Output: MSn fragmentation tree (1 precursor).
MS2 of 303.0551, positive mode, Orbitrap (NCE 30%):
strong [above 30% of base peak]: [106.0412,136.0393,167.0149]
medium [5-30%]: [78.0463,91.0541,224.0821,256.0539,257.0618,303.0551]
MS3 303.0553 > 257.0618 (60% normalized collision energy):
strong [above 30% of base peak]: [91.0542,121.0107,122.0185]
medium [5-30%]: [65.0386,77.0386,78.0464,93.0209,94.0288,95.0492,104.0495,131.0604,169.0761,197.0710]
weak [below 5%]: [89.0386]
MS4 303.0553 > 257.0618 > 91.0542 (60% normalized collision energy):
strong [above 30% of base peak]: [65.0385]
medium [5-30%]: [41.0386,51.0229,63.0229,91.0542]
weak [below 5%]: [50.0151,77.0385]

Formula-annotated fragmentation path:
C13H11N4O3S+ -(NO2)-> C13H11N3OS+ -(C6H4N3OS)-> C7H7+
1. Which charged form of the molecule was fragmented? [M+H]+
2. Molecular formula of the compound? C13H10N4O3S
3. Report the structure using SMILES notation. O=[N+]([O-])c1ccc(CSc2n[nH]c(-c3ccco3)n2)cc1
